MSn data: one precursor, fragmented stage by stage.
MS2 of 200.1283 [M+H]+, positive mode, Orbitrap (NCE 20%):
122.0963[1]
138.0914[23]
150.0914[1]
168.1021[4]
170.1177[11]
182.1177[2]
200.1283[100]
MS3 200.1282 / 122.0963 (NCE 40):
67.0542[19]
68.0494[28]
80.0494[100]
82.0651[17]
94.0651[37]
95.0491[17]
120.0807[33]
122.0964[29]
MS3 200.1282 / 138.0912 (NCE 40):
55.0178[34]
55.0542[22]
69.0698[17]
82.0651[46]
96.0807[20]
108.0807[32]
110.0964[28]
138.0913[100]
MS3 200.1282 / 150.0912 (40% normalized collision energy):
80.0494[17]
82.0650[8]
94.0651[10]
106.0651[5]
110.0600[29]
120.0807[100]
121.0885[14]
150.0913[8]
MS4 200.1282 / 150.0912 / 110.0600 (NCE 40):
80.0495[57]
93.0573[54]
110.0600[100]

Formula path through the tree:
C10H18NO3+, minus C2H6O3 gives C8H12N+
C10H18NO3+, minus C2H6O2 gives C8H12NO+
C10H18NO3+, minus CH6O2 gives C9H12NO+, minus C3H4 gives C6H8NO+
Best-fit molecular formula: C10H17NO3. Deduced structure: COCC1(CO)C(=O)C2CCN1CC2.
